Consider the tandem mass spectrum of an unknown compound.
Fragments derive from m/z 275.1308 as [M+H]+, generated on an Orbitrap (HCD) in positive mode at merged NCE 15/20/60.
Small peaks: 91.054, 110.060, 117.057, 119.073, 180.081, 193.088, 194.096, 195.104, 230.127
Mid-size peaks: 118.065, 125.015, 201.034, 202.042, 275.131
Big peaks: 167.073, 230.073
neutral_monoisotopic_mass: 274.1237. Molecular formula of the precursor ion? C16H20ClN2+. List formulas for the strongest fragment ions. 230.073 C14H13ClN+; 201.034 C12H8ClN+; 167.073 C12H9N+. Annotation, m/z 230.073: C14H13ClN+. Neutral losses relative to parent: C2H7N (dimethylamine or ethylamine) to 230.073. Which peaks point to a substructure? 125.015 = chlorobenzyl. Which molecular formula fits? C16H19ClN2. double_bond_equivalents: 8. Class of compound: Organoheterocyclic compounds > Pyridines and derivatives > Pheniramines. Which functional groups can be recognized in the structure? tertiary amine; benzene ring; pyridine; aryl chloride. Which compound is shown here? Dexchlorpheniramine. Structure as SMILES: CN(C)CCC(c1ccc(Cl)cc1)c1ccccn1.
